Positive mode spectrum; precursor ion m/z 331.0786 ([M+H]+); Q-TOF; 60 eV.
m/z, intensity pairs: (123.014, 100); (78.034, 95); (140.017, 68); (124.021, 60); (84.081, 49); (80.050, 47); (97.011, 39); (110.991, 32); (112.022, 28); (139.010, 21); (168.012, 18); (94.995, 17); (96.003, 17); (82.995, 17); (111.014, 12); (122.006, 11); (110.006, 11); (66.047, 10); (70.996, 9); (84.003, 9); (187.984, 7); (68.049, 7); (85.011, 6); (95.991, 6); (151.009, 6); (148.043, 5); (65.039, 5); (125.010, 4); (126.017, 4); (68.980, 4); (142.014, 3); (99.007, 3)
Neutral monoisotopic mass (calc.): 330.0708. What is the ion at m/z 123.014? C6H5NS+. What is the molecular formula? C13H18N2O4S2. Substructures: ester, methoxy, sulfonamide, thioether, pyridine, piperidine. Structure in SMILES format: C1CCCN(S(=O)(=O)c2ccc(SCC(=O)OC)nc2)C1.
